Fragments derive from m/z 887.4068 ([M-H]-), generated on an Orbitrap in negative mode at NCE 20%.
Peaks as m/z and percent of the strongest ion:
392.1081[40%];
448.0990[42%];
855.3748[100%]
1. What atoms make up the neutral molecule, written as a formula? C49H54F2N8O6
2. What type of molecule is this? Benzenoids > Fluorenes
3. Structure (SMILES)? COC(=O)NC(C(=O)N1CC2(CC2)CC1c1ncc(-c2ccc3c(c2)C(F)(F)c2cc(-c4ccc5nc(C6C7CCC(C7)N6C(=O)C(NC(=O)OC)C(C)C)[nH]c5c4)ccc2-3)[nH]1)C(C)C
4. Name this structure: Ledipasvir
